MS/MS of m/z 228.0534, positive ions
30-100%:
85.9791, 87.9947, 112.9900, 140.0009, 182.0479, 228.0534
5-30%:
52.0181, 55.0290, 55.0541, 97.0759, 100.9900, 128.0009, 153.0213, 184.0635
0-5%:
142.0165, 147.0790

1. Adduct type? [M+H]+
2. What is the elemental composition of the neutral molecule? C9H10ClN3O2
3. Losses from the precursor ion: CO2 (carbon dioxide) to 184.0635; CH2O2 (formic acid (or H2O + CO)) to 182.0479
4. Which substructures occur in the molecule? carboxylic acid, pyrrolidine, pyrimidine, aryl chloride
5. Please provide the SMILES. n1c(N2CCCC2)ncc(Cl)c1C(=O)O
6. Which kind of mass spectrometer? Orbitrap ID-X, MSn scans merged into one pseudo-MS2
7. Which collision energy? stepped or merged NCE 20/30/40/60
